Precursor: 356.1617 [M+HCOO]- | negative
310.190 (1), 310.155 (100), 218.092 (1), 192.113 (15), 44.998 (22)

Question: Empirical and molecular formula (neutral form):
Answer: C18H21N3O2
Question: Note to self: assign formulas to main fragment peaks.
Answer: 310.155 C18H20N3O2-, 192.113 C10H14N3O-
Question: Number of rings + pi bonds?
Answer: 10
Question: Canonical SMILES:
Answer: c1cc(C)ncc1C(=O)NCCCNC(=O)Cc1ccccc1
Question: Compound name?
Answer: 6-Methyl-N-(3-phenylacetylamino-propyl)-nicotinamide
Question: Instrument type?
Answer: Orbitrap ID-X
Question: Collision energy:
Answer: 20% (normalized)
